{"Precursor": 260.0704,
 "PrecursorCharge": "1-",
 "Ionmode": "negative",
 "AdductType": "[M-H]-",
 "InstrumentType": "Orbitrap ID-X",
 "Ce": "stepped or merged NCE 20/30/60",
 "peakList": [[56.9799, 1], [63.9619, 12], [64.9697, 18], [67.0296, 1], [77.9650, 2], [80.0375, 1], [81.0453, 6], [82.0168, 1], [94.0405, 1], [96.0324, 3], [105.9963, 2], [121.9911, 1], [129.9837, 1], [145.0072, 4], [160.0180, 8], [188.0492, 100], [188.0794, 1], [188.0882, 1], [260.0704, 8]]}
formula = C9H15N3O4S
smiles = CCN(CCC(=O)O)S(=O)(=O)c1cn(C)cn1
